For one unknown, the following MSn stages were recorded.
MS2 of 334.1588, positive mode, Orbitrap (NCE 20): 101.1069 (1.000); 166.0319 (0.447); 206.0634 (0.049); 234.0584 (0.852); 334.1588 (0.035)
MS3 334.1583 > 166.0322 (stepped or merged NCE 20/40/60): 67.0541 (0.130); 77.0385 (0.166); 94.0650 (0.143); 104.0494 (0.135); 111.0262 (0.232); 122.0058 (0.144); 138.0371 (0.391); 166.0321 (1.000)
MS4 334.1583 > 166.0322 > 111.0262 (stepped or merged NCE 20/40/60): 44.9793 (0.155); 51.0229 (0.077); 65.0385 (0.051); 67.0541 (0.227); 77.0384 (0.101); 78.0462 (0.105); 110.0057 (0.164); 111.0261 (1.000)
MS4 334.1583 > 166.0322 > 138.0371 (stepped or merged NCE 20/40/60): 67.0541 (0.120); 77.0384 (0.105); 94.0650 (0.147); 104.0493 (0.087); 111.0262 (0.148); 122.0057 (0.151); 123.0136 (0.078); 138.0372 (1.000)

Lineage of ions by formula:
C17H24N3O2S+ -(C9H16N2O)-> C8H8NOS+ -(C2HNO)-> C6H7S+
C17H24N3O2S+ -(C9H16N2O)-> C8H8NOS+ -(CO)-> C7H8NS+
adduct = [M+H]+
formula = C17H23N3O2S
smiles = Cc1sc(NC(=O)c2ccco2)c(CN2CCN(C)CC2)c1C
